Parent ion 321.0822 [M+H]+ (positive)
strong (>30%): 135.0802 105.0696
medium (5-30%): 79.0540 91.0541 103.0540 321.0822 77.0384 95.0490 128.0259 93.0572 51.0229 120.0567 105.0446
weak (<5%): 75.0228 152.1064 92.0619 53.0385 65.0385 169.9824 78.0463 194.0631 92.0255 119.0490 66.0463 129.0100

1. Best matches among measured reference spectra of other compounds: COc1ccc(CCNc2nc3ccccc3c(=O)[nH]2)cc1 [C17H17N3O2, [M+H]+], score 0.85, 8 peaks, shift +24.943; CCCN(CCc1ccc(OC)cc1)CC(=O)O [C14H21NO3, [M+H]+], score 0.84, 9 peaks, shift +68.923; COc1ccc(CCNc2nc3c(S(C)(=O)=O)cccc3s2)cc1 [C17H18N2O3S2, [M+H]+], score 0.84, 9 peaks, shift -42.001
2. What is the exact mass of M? 320.0750
3. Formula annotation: C16H17ClN2OS
4. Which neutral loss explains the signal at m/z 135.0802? C7H7ClN2S
5. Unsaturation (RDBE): 9
6. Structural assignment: COc1ccc(CCNC(=S)Nc2cccc(Cl)c2)cc1
7. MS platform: Orbitrap ID-X, MSn scans merged into one pseudo-MS2
8. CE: NCE 20/30/40/60 merged
